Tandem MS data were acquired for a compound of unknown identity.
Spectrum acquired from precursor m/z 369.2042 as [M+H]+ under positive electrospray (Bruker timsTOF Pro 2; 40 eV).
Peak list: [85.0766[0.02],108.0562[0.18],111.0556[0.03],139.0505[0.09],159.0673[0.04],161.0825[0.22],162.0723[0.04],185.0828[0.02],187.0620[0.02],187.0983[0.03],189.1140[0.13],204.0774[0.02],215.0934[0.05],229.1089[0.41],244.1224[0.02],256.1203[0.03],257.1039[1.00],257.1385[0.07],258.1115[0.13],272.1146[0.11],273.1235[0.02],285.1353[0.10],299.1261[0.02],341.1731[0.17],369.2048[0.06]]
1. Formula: C19H24N6O2
2. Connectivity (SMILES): C1CCC1c1nnc2ccc(NC(=O)CCCc3nc(CCC)no3)cn12
